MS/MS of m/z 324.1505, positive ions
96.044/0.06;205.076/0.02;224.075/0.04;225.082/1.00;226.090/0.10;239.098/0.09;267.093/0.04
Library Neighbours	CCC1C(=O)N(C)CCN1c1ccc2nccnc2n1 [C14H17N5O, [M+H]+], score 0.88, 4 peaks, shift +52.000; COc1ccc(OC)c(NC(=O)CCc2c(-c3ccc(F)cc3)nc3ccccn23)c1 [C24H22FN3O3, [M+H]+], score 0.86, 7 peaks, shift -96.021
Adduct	[M+H]+
Candidate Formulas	C19H18FN3O (-0.5 ppm), C9H16F3N9O (+0.7 ppm), C10H21N5O7 (-2.7 ppm), C16H19F2N3O2 (-4.1 ppm); 19 CHNOPSFCl formulas within 5 ppm
Formula	C19H18FN3O
Fragments	267.093 C16H12FN2O+; 239.098 C15H12FN2+; 226.090 C14H11FN2+; 225.082 C14H10FN2+; 96.044 C5H6NO+
Smiles	O=C(CCc1c(-c2ccc(F)cc2)nc2ccccn12)NC1CC1
Instrument	Orbitrap ID-X
Collision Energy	NCE 60
